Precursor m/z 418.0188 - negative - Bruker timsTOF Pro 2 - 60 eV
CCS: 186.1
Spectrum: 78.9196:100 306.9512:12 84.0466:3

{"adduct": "[M-H]-", "formula": "C16H14BrF4N3O", "smiles": "O=C(NCCNc1cc(C(F)(F)F)nc2c(F)cc(Br)cc12)C1CC1"}
